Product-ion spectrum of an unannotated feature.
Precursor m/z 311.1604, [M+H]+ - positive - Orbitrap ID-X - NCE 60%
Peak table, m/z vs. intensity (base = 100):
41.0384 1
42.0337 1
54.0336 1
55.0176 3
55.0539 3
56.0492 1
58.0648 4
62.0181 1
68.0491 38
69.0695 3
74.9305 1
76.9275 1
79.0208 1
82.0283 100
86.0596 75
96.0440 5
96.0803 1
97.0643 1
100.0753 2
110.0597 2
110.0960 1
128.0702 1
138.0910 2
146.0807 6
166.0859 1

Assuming [M+H]+, subtracting the adduct gives 311.1604 - 1.0073 = 310.1531 Da for the neutral.
Searched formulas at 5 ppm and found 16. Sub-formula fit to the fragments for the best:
C15H22N2O5 +0.8 ppm, 99%
C13H24F2N2O2S +1.5 ppm, 97%
C9H23N6O4P +4.1 ppm, 99%
Result: C15H22N2O5 (+0.8 ppm, RDBE 6). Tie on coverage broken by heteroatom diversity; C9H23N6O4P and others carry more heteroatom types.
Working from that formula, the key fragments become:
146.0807 C6H12NO3+, loss of C9H11NO2
96.0440 C5H6NO+, loss of C10H17NO4
86.0596 C4H8NO+, loss of C11H15NO4
82.0283 C4H4NO+, loss of C11H19NO4
68.0491 C4H6N+, loss of C11H17NO5
Proposed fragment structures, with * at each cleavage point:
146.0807 *N1CC(O)CC1C(=O)OC
96.0440 *C(*)c1cc(C)no1
86.0596 *C1CC(O)CN1*
82.0283 *c1cc(C)no1
The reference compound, Cc1cc(C(C(=O)N2CC(O)CC2C(=O)OC)C(C)C)on1, has the formula C15H22N2O5.
This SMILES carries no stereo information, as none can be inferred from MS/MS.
